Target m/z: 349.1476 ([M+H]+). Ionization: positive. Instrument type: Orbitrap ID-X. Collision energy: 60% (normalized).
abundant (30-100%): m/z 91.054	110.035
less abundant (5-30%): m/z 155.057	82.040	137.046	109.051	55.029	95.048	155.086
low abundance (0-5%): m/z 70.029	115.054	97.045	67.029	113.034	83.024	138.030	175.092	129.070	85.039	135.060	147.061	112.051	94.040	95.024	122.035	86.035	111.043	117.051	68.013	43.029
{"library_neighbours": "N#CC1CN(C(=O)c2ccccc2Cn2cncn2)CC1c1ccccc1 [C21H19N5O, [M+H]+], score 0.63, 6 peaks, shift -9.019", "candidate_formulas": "C12H24N6O2S2 (+0.3 ppm), C17H18F2N4O2 (+1.6 ppm), C16H23ClF2N2O2 (-3.7 ppm); 34 CHNOPSFCl formulas within 5 ppm", "formula": "C17H18F2N4O2", "class": "Organoheterocyclic compounds > Diazines > Pyrimidines and pyrimidine derivatives", "groups": "amide; benzene ring; pyrimidine", "smiles": "O=C(NO)c1cnc(NC2(c3ccccc3)CCC(F)(F)CC2)nc1"}
